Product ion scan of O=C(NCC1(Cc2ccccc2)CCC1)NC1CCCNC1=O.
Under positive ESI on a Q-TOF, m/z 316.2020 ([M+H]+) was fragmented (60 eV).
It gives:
ProductMz:
70.066 91.055 97.076 115.087
INTENSITY:
1.000 0.093 0.140 0.110
ion:
[C4H8N+] [C7H7+] [C5H9N2+] [C5H11N2O+]
CCS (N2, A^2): 173.7
